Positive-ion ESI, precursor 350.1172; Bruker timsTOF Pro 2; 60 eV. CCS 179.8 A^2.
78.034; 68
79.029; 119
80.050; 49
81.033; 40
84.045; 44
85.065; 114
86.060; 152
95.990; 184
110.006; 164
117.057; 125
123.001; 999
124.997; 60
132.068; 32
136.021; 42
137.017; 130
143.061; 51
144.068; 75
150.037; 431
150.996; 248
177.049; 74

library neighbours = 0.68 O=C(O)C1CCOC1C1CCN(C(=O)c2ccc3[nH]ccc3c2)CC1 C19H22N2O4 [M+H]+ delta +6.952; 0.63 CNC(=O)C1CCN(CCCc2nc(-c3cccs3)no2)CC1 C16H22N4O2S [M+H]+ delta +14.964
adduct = [M+H]+
neutral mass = 349.1096
candidate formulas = C16H19N3O4S (+0.8 ppm), C13H17F6NO3 (-3.8 ppm), C17H20NO5P (+5.8 ppm), C22H14F3N (+6.0 ppm), C13H21Cl2N5O2 (+7.7 ppm); 83 CHNOPSFCl formulas within 10 ppm
formula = C16H19N3O4S
fragments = 150.996 C6H3N2OS+, 123.001 C5H3N2S+, 86.060 C4H8NO+
rdbe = 9
smiles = COC(C(=O)N1CCOCC1c1nc(-c2cccs2)no1)C1CC1
